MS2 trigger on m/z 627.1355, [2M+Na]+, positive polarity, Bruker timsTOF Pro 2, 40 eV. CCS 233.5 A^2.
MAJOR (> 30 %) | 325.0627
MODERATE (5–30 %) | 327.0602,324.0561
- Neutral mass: 302.0725
- Elemental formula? C15H14N2O3S
